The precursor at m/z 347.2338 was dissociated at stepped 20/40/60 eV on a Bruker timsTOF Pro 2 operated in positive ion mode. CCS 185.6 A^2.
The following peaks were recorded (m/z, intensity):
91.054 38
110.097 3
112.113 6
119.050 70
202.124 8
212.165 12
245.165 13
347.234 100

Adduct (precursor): [M+H]+. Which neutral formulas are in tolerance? C20H30N2O3 (+2.5 ppm), C18H27FN6 (-4.6 ppm), C20H33ClF2 (+7.6 ppm); 20 CHNOPSFCl formulas within 10 ppm. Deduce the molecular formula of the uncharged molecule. C20H30N2O3. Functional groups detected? amide, tertiary amine, benzene ring, piperidine. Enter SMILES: Cc1ccccc1C(=O)NC1CCN(CCOCC2CCCO2)CC1.
